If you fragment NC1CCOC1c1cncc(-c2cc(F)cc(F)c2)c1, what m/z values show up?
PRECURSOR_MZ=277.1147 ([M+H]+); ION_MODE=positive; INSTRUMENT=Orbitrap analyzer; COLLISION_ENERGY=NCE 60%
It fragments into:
177.0510 / 84; 183.0605 / 34; 184.0557 / 22 [C12H7FN+]; 192.0619 / 78 [C11H8F2N+]; 203.0541 / 100 [C12H7F2N+]; 204.0619 / 79 [C12H8F2N+]; 205.0697 / 42 [C12H9F2N+]; 206.0776 / 33 [C12H10F2N+]; 222.0724 / 92 [C12H10F2NO+]; 229.0699 / 29 [C14H9F2N+]; 230.0777 / 48 [C14H10F2N+]; 242.0775 / 34 [C15H10F2N+]
